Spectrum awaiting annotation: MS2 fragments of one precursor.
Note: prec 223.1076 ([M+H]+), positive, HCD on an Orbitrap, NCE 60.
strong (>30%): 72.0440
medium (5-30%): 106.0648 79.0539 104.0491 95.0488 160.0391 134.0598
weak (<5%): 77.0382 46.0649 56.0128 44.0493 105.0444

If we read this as [M+H]+, the neutral should be 223.1076 - 1.0073 = 222.1003 Da.
5 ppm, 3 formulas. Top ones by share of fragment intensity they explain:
C9H16F2N2S +0.4 ppm, 12%
C11H14N2O3 -0.5 ppm, 97%
C6H15ClN6O +3.3 ppm, 64%
Alternative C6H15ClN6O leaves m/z 106.0648 unexplained; C11H14N2O3 annotates it as C7H8N+.
The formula C11H14N2O3 best accounts for the observed fragments, at -0.5 ppm and RDBE 6.
What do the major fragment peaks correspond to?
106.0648 C7H8N+, loss of C4H7NO3
104.0491 C7H6N+, loss of C4H9NO3
95.0488 C6H7O+, loss of C5H8N2O2
79.0539 C6H7+, loss of C5H8N2O3
72.0440 C3H6NO+, loss of C8H9NO2
The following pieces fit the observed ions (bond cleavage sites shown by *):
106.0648 *Nc1ccc(C)cc1*
104.0491 *Nc1ccc(C)cc1*
72.0440 *C(=O)N(C)C
The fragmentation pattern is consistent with Cc1ccc(NC(=O)N(C)C)c(C(=O)O)c1, formula C11H14N2O3.
